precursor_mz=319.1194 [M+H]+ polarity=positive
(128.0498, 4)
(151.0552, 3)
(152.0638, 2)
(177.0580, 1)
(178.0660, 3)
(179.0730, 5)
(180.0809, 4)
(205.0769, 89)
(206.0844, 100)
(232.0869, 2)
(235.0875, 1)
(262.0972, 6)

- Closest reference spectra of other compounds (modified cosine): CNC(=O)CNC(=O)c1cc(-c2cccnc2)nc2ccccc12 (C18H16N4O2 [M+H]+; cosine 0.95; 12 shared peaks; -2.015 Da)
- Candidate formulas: C18H14N4O2 (+1.4 ppm), C15H18ClF3N2 (+3.3 ppm), C8H20FN4O6P (+5.3 ppm), C15H20F2O3S (+6.3 ppm), C9H22N2O8S (+7.7 ppm); 61 CHNOPSFCl formulas within 10 ppm
- So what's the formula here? C18H14N4O2
- Write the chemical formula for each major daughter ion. 262.0972 C16H12N3O+; 206.0844 C14H10N2+; 205.0769 C14H9N2+
- Give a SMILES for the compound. c1(-c2cccnc2)cc(C(=O)N2CNC(=O)C2)c2ccccc2n1
- Which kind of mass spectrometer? Bruker timsTOF Pro 2
- CE: 60 eV
- CCS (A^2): 185.5
